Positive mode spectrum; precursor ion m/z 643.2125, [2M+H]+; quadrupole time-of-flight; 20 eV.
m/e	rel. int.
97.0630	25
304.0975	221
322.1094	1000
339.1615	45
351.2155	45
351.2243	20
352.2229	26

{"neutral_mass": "321.1013", "formula": "C16H16FNO5", "fragments": "304.0975 C16H15FNO4+", "smiles": "O=C(NCC1(C(=O)O)CCOCC1)c1cc2cc(F)ccc2o1", "name": "4-{[(5-fluoro-1-benzofuran-2-yl)formamido]methyl}oxane-4-carboxylic acid"}
